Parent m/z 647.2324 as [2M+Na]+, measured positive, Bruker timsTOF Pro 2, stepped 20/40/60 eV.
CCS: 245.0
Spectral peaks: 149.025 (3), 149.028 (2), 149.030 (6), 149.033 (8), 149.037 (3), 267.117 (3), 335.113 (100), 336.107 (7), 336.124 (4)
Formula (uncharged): C16H16N4O3
Which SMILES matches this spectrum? Cc1cc(C(=O)NC(Cc2c[nH]c3ccccc23)C(=O)O)n[nH]1
Identified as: 3-(1H-indol-3-yl)-2-[(5-methyl-1H-pyrazol-3-yl)formamido]propanoic acid
